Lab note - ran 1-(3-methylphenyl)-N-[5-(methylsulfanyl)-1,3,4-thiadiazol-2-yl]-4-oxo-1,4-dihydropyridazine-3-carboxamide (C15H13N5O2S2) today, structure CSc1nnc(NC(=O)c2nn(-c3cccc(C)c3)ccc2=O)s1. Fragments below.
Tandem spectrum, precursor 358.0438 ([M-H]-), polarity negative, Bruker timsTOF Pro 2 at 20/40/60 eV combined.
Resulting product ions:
<masses>130.0665 158.0617 185.0723 198.9760 253.0734 358.0432</masses>
<heights>54 1000 83 61 204 259</heights>
CCS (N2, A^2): 194.6
